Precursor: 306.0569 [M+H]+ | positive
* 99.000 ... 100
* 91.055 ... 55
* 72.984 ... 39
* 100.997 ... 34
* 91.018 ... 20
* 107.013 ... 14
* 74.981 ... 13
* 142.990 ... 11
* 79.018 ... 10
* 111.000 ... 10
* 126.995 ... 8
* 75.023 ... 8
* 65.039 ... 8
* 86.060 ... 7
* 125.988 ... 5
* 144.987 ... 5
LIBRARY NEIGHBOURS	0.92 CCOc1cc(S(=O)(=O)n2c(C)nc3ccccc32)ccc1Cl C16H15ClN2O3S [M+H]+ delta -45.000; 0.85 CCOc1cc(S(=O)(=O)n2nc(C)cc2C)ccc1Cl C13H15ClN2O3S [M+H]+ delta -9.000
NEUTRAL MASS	305.0489
FORMULA	C12H16ClNO4S
SMILES	CCOc1cc(S(=O)(=O)N2CCOCC2)ccc1Cl
INSTRUMENT	Bruker timsTOF Pro 2
COLLISION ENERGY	60 eV
CCS	165.6
